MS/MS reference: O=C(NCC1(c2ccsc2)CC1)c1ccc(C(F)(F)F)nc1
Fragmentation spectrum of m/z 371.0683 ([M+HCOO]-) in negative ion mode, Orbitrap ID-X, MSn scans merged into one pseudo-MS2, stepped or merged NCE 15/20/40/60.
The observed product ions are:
s, > 30 %: 146.0223, 325.0628 | m, 5–30 %: 68.9957, 76.0192, 178.0333 | w, ≤ 5 %: 44.9978, 190.0123
